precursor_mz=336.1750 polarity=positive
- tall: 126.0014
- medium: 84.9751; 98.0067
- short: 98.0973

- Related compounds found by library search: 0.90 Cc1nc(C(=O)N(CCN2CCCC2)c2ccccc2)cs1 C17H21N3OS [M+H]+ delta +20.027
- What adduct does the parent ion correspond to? [M+H]+
- Which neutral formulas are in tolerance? C17H25N3O2S (+2.9 ppm), C19H26ClNO2 (+7.5 ppm), C10H22FN9OS (+7.5 ppm), C8H24F2N7O3P (+9.2 ppm); 35 CHNOPSFCl formulas within 10 ppm
- Identify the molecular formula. C17H25N3O2S
- Fragmentation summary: 126.0014 C5H4NOS+; 98.0067 C4H4NS+
- What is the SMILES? CC(=O)N(C1CCC1)C1CCCN(C(=O)c2csnc2C)CC1
- Instrument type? Bruker timsTOF Pro 2
- Collision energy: 60 eV
- CCS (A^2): 178.6
